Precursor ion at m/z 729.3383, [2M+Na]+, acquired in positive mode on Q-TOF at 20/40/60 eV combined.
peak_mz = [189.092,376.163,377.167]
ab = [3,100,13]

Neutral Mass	353.1739
Formula	C20H23N3O3
Precursor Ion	C40H46N6NaO6+
Fragments	376.163 C20H23N3NaO3+; 189.092 C12H13O2+
Smiles	Cn1cc(C2CC2C(=O)NC(c2ccc3c(c2)OCCO3)C2CC2)cn1
